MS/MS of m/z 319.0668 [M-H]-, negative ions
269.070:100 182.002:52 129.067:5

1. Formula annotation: C13H15ClF2N2O3
2. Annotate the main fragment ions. 269.070 C12H14ClN2O3-, 182.002 C8H5ClNO2-, 129.067 C5H9N2O2-
3. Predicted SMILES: O=C(NCc1cc(Cl)ccc1OC(F)F)N1CCOCC1
4. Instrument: Bruker timsTOF Pro 2
5. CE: 20/40/60 eV combined
6. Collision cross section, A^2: 166.9
